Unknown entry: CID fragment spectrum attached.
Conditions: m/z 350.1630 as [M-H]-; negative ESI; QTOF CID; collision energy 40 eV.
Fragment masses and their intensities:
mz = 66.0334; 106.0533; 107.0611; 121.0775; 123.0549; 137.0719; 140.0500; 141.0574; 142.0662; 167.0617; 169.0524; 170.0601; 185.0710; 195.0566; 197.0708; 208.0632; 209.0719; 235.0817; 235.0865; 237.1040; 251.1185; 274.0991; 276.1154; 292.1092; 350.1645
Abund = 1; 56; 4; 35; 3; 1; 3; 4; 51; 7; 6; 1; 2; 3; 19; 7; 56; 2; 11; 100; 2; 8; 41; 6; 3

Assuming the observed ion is [M-H]-, M is 350.1630 + 1.0073 = 351.1703 Da.
Elemental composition C19H21N5O2 (+2.1 ppm, RDBE 12), picked from 40 formulas within 10 ppm.
Proposed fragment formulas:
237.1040 C15H13N2O-, loss of C4H7N3O
235.0865 C15H11N2O-, loss of C4H9N3O
209.0719 C13H9N2O-, loss of C6H11N3O
197.0708 C12H9N2O-, loss of C7H11N3O
167.0617 C11H7N2-, loss of C8H13N3O2
142.0662 C10H8N-, loss of C9H12N4O2
121.0775 C7H9N2-, loss of C12H11N3O2
107.0611 C6H7N2-, loss of C13H13N3O2
106.0533 C6H6N2-, loss of C13H14N3O2
For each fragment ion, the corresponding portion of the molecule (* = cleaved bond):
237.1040 *C1CN(C(=O)c2c[nH]cc2-c2ccccc2)CC1*
235.0865 *C1CN(C(=O)c2c[nH]cc2-c2ccccc2)CC1*
209.0719 *CN(C*)C(=O)c1c[nH]cc1-c1ccccc1
142.0662 *c1c[nH]cc1-c1ccccc1
Formula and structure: C19H21N5O2; COC1CN(C(=O)c2c[nH]cc2-c2ccccc2)CC1c1cn(C)nn1
